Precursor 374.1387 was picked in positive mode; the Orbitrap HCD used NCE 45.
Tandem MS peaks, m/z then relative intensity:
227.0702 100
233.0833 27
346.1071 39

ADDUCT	[M+H]+
NEUTRAL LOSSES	C2H4 (ethylene) to 346.1071
FORMULA	C23H19NO4
GROUPS	imide; methoxy; benzene ring
SMILES	CCc1ccccc1N1C(=O)c2ccc(Oc3ccccc3OC)cc2C1=O
